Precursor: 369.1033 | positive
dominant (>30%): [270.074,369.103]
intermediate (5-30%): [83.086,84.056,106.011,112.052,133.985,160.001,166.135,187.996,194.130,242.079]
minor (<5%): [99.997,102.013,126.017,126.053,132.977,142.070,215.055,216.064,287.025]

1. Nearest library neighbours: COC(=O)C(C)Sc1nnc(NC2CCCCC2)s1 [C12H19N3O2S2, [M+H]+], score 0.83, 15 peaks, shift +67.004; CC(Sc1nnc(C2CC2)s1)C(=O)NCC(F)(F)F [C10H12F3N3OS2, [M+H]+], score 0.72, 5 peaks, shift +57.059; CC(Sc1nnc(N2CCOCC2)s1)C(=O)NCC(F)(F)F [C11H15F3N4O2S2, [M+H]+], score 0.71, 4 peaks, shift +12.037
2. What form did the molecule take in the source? [M+H]+
3. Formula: C13H19F3N4OS2
4. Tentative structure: CC(Sc1nnc(NC2CCCCC2)s1)C(=O)NCC(F)(F)F
5. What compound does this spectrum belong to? 2-{[5-(cyclohexylamino)-1,3,4-thiadiazol-2-yl]sulfanyl}-N-(2,2,2-trifluoroethyl)propanamide
6. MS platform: Bruker timsTOF Pro 2
7. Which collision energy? stepped 20/40/60 eV
8. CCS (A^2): 186.0
